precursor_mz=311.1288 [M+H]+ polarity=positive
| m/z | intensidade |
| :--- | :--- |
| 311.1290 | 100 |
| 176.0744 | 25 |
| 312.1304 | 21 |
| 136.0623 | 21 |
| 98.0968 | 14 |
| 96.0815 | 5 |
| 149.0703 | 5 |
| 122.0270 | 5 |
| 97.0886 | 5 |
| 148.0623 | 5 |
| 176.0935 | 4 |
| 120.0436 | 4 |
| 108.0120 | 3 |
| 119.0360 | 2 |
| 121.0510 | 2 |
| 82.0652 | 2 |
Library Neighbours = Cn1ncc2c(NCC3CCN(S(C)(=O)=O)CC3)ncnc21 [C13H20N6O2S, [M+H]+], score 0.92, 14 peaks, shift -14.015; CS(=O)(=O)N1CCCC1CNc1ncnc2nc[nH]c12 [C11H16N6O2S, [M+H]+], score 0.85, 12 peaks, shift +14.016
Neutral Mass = 310.1212
Formula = C12H18N6O2S
Precursor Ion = C12H19N6O2S+
Fragments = 176.0744 C7H14NO2S+; 136.0623 C5H6N5+; 122.0270 C3H8NO2S+; 98.0968 C6H12N+; 96.0815 C6H10N+
Rdbe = 7
Smiles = CS(=O)(=O)N1CCC(CNc2ncnc3[nH]ncc23)CC1
Instrument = Bruker timsTOF Pro 2
Collision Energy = 20/40/60 eV combined
Ccs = 167.0
